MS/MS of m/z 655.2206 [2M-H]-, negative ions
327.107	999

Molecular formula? C17H14F2N4O
What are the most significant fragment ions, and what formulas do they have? 327.107 C17H13F2N4O-
Instrument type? Bruker timsTOF Pro 2
CE: 20 eV
CCS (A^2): 249.9
